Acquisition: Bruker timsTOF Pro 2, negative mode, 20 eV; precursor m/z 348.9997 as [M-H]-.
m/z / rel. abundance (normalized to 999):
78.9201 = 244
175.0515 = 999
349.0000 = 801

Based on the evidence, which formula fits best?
C15H12BrFN2O2
Assigned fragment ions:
175.0515 C9H7N2O2-, 78.9201 Br-
Any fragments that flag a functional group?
78.9201 = bromide
Record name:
2-bromo-N-(4-acetamidophenyl)-4-fluorobenzamide
Suggested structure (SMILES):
CC(=O)Nc1ccc(NC(=O)c2ccc(F)cc2Br)cc1
